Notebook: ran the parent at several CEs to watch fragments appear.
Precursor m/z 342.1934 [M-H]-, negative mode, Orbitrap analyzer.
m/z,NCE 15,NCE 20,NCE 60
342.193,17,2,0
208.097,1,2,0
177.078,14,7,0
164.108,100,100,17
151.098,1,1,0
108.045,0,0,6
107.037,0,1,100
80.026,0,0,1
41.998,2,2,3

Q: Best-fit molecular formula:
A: C18H25N5O2
Q: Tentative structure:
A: Cc1nc2n(n1)CC(NC(=O)Nc1cccc(OCC(C)C)c1)CC2
